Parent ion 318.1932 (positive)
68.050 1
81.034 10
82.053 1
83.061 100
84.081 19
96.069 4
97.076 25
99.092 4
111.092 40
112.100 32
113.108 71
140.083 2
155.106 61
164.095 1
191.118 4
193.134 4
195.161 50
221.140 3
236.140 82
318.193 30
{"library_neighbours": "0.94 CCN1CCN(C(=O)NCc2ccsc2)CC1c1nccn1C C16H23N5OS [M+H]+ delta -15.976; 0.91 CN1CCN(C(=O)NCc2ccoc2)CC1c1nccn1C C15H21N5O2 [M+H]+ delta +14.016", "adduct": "[M+H]+", "formula": "C16H23N5O2", "precursor_ion": "C16H24N5O2+", "smiles": "CCN1CCN(C(=O)NCc2ccoc2)CC1c1nccn1C", "instrument": "Bruker timsTOF Pro 2", "collision_energy": "20/40/60 eV combined", "ccs": "172.4"}
